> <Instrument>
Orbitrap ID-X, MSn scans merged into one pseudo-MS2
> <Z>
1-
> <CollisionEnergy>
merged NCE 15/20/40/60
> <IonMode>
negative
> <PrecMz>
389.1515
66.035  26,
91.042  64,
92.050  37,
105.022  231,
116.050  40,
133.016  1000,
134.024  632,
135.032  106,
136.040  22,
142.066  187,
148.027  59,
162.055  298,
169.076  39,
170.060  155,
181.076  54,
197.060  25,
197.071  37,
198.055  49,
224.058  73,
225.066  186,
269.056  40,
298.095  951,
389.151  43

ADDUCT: [M-H]-
FORMULA: C23H22N2O4
FRAGMENTS: 298.095 C16H14N2O4-; 225.066 C13H9N2O2-; 162.055 C9H8NO2-; 135.032 C7H5NO2-; 134.024 C7H4NO2-
GROUPS: carboxylic acid, aniline nitrogen, benzene ring
SMILES: CCOc1cc(C=NNc2ccccc2C(=O)O)ccc1OCc1ccccc1
